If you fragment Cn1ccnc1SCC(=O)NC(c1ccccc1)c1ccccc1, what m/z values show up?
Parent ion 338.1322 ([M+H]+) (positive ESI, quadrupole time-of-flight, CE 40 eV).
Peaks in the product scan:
167.086/1.000 C13H11+
165.070/0.160 C13H9+
152.062/0.160
166.077/0.080 C13H10+
127.032/0.035 C5H7N2S+
155.028/0.033 C6H7N2OS+
